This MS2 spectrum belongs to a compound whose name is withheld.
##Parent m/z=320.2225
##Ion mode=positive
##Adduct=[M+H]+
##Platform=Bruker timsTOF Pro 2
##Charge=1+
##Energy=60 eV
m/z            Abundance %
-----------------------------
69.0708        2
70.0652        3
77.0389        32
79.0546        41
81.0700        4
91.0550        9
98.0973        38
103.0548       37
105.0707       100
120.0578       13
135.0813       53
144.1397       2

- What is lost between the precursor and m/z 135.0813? C10H19NO2
- Give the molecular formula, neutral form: C19H29NO3
- Compute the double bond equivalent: 6
- Which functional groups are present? amide, methoxy, benzene ring, piperidine
- Please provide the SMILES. CCOCC1CCCCN1C(=O)CC(C)c1ccccc1OC
